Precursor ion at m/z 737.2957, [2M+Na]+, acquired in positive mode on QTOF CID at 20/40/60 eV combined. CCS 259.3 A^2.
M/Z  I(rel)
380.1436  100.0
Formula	C14H18F3N7O
Precursor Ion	C28H36F6N14NaO2+
